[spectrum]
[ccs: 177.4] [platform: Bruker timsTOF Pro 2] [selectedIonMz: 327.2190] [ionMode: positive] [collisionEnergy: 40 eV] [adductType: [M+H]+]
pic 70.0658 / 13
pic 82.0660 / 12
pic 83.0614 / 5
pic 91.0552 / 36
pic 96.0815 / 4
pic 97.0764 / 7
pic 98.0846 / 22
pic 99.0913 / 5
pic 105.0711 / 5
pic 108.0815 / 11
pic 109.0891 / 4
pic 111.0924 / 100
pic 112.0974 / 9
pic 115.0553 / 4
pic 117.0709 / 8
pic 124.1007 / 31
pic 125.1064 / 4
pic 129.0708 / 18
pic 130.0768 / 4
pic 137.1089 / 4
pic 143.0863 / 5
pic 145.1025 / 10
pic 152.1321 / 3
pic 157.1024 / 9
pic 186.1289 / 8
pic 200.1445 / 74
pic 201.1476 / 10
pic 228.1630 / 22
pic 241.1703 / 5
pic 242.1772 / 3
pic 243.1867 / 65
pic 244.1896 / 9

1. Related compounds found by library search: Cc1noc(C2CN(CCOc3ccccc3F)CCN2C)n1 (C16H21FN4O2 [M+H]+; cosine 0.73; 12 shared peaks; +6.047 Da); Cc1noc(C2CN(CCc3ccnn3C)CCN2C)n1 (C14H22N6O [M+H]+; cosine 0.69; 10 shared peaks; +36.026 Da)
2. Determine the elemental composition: C19H26N4O
3. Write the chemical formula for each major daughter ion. 243.1867 C16H23N2+, 228.1630 C15H20N2+, 200.1445 C14H18N+, 129.0708 C10H9+, 124.1007 C7H12N2+, 111.0924 C6H11N2+, 98.0846 C5H10N2+, 91.0552 C7H7+
4. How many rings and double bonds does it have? 9
5. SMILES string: Cc1noc(C2CN(CCC3CC3c3ccccc3)CCN2C)n1
